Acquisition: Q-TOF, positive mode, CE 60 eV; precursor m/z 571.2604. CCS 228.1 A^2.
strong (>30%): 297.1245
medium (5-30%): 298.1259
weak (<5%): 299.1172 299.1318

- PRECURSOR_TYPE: [2M+Na]+
- Suggest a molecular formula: C12H22N2O3S
